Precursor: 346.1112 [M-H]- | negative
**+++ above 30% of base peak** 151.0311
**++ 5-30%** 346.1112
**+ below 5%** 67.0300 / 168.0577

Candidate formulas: C10H25N3O6S2 (0.0 ppm), C11H16ClF2N9 (-0.1 ppm), C16H15F2N5O2 (-2.6 ppm), C14H14F5N5 (+4.4 ppm), C13H24F3NO2S2 (-4.5 ppm); 38 CHNOPSFCl formulas within 5 ppm
What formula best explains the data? C16H15F2N5O2
Identify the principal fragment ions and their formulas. 168.0577 C7H7FN3O-; 151.0311 C7H4FN2O-
Neutral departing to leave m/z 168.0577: C9H7FN2O
Inferred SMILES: c1c(F)ccc2nc(N3CCN(c4nc(C)c(F)c(=O)[nH]4)CC3)oc12
Instrument: Orbitrap ID-X, MSn scans merged into one pseudo-MS2
Energy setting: stepped or merged NCE 20/30/40/60
